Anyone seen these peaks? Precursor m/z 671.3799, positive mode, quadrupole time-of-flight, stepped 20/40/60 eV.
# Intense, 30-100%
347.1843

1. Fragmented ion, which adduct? [2M+Na]+
2. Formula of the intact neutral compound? C19H24N4O
3. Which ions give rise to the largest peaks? 347.1843 C19H24N4NaO+
